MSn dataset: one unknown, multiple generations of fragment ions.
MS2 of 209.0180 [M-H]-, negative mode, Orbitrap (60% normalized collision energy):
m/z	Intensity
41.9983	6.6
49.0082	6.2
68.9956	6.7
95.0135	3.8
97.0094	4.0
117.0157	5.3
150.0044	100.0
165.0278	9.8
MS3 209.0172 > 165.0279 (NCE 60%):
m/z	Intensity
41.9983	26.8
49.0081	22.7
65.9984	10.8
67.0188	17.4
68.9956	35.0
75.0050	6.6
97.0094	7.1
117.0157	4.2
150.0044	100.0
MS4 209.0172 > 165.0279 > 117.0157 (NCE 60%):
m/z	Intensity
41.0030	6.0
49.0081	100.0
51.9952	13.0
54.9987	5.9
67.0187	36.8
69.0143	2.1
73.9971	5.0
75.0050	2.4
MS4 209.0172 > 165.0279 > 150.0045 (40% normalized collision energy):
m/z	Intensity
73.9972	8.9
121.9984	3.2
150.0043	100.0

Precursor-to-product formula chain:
C6H4F3N2O3- -(CO2)-> C5H4F3N2O- -(FHN2)-> C5H3F2O-
C6H4F3N2O3- -(CO2)-> C5H4F3N2O- -(CH3)-> C4HF3N2O-
formula: C6H5F3N2O3
smiles: O=C(O)CN1N=C(C(F)(F)F)CC1=O
